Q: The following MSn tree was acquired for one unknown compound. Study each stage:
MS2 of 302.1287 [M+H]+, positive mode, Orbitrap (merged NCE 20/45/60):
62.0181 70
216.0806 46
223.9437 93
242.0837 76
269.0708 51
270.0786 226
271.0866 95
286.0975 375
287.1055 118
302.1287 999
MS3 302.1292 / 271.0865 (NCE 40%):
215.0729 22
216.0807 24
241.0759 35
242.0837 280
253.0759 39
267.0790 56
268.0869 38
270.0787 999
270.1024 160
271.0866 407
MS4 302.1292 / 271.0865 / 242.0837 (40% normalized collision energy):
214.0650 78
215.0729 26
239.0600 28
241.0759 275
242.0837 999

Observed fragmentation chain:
C19H16N3O+, minus CH5N gives C18H11N2O+, minus CHO gives C17H10N2+
Which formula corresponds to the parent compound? C19H15N3O. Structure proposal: COc1nc(N)c(C#N)c(-c2ccccc2)c1-c1ccccc1.
